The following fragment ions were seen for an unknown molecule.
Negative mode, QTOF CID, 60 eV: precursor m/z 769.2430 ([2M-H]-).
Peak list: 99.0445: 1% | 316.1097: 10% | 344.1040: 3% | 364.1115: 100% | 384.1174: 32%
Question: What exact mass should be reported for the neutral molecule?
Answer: 385.1249
Question: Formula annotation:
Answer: C17H18F3N3O4
Question: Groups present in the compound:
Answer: amide; alcohol; benzene ring; morpholine; imidazole; trifluoromethyl
Question: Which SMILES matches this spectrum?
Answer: O=C(c1ccc2c(c1)[nH]c(=O)n2CC(F)(F)F)N1CCOC(C2(O)CC2)C1
